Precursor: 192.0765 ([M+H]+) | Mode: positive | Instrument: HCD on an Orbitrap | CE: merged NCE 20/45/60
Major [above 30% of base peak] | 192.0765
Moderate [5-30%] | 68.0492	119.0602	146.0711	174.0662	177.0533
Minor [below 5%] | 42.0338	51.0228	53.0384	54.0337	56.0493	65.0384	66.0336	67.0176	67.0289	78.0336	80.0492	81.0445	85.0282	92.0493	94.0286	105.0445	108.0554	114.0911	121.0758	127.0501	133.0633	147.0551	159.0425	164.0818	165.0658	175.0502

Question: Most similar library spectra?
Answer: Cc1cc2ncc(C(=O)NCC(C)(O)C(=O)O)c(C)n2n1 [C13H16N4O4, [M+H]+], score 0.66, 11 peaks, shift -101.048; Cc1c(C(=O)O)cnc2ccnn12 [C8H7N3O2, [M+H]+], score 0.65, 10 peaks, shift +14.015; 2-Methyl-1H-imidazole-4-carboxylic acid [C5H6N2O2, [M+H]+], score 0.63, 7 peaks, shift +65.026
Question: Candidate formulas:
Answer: C9H9N3O2 (-1.3 ppm)
Question: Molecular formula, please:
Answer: C9H9N3O2
Question: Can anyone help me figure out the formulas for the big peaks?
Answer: 177.0533 C8H7N3O2+, 174.0662 C9H8N3O+, 146.0711 C8H8N3+
Question: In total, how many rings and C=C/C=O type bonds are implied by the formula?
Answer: 7
Question: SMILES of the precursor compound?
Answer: Cc1c(C(=O)O)cnc2cc(C)nn12
